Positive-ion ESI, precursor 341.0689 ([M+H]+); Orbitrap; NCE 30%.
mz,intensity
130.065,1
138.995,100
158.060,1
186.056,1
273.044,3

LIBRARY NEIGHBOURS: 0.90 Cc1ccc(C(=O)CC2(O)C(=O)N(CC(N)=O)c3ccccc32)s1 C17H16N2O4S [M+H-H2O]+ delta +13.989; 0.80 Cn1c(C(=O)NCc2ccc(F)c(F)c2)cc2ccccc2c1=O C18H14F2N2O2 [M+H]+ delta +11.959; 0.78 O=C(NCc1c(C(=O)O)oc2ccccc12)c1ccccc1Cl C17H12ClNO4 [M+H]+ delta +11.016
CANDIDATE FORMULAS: C18H13ClN2O3 (+0.5 ppm), C19H8F4N2 (-2.2 ppm), C15H17Cl2F3O (+2.3 ppm), C12H14F2O9 (+3.0 ppm); 57 CHNOPSFCl formulas within 5 ppm
FORMULA: C18H13ClN2O3
FRAGMENTS: 138.995 C7H4ClO+
GROUPS: amide, benzene ring, furan, aryl chloride
SMILES: O=C(c1cccc(Cl)c1)N1N=C(c2ccco2)CC1c1ccco1
